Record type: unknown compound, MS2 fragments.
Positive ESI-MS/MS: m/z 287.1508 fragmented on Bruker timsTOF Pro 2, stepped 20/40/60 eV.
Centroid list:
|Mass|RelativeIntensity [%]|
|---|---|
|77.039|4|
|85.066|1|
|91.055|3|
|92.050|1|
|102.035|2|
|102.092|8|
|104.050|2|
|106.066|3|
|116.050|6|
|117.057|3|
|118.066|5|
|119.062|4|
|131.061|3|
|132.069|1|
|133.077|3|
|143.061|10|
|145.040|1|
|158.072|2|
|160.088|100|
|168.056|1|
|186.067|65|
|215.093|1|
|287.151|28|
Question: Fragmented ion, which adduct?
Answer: [M+H]+
Question: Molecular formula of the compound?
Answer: C15H18N4O2
Question: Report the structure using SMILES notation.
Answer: O=C(NCC1CCOC1)Nc1ccn(-c2ccccc2)n1
Question: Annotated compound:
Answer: 3-[(oxolan-3-yl)methyl]-1-(1-phenyl-1H-pyrazol-3-yl)urea
